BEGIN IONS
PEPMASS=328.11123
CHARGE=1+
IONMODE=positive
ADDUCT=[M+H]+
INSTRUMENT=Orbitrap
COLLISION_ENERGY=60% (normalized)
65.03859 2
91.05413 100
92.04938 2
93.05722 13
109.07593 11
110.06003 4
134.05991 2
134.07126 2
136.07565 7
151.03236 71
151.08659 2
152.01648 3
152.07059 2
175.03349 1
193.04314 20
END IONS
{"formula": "C17H17N3O2S", "rdbe": "11", "groups": "amide, aniline nitrogen, benzene ring", "smiles": "CC(=O)Nc1cccc(NC(=S)NC(=O)Cc2ccccc2)c1", "name": "N-[3-({[(phenylacetyl)amino]carbothioyl}amino)phenyl]acetamide"}
